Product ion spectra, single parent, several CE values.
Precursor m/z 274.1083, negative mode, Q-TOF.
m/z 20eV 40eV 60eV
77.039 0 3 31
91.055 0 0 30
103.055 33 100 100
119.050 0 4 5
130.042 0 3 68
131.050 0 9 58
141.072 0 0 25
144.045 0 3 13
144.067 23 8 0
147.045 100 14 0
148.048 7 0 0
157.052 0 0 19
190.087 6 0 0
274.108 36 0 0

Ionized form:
[M-H]-
Which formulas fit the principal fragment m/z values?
157.052 C7H9O4-; 144.067 C6H10NO3-; 144.045 C9H6NO-; 131.050 C9H7O-; 130.042 C9H6O-; 103.055 C8H7-; 91.055 C7H7-; 77.039 C6H5-
Top-ranked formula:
C15H17NO4
2D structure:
O=C(O)CC1CN(C(=O)C2Cc3ccccc32)CCO1
Exam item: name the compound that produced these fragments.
2-(4-{bicyclo[4.2.0]octa-1,3,5-triene-7-carbonyl}morpholin-2-yl)acetic acid
